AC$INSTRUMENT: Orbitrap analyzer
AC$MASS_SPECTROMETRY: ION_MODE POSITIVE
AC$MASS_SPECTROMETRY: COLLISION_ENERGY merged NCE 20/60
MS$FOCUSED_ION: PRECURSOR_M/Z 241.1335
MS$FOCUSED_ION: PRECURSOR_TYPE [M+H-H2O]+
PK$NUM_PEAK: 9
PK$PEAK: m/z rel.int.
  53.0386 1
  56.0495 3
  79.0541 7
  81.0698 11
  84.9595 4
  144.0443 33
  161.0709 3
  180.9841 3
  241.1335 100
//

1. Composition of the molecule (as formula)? C15H18N2O2
2. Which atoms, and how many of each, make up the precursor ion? C15H17N2O+
3. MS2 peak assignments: 144.0443 C9H6NO+; 81.0698 C6H9+; 79.0541 C6H7+; 56.0495 C3H6N+
4. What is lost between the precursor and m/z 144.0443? C6H11N
5. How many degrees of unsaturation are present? 8
6. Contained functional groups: amide, primary amine, benzene ring, furan
7. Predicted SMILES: c1c(C(=O)NC2CCCC2CN)oc2ccccc12
